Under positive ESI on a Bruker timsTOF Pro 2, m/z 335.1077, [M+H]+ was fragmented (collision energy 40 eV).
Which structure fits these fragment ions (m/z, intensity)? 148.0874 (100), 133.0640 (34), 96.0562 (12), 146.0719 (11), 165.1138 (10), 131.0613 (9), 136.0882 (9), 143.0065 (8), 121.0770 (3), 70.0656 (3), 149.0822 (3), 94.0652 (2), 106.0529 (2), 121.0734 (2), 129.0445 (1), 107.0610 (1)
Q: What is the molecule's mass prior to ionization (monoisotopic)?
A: 334.0997
Q: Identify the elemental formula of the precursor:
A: C16H17ClFN4O+
Q: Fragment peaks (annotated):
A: 165.1138 C8H13N4+; 148.0874 C8H10N3+; 143.0065 C7H5ClF+; 96.0562 C4H6N3+; 70.0656 C4H8N+
Q: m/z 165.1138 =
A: C8H13N4+
Q: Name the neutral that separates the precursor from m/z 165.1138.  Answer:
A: C8H4ClFO
Q: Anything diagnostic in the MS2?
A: 70.0656 = pyrrolinium (proline/pyrrolidine immonium)
Q: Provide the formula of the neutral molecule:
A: C16H16ClFN4O
Q: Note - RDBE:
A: 10
Q: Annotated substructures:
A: amide, aniline nitrogen, benzene ring, pyrrolidine, aryl fluoride, aryl chloride
Q: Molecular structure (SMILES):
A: Nc1ccc(C2CCCN2C(=O)Cc2c(F)cccc2Cl)nn1
